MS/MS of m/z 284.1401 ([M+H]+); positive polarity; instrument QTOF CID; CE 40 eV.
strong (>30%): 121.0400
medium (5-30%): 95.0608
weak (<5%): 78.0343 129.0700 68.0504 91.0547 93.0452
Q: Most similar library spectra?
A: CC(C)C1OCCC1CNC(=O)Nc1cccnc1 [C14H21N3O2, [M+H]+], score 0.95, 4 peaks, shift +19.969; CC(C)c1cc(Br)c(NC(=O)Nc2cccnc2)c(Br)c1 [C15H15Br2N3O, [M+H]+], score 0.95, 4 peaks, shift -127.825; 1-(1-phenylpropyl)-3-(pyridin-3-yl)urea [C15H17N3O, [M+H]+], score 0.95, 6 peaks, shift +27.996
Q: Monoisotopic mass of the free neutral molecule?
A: 283.1321
Q: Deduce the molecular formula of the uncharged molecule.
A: C16H17N3O2
Q: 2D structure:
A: O=C(Nc1cccnc1)NC1CCOC1c1ccccc1
Q: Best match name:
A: 3-(2-phenyloxolan-3-yl)-1-(pyridin-3-yl)urea
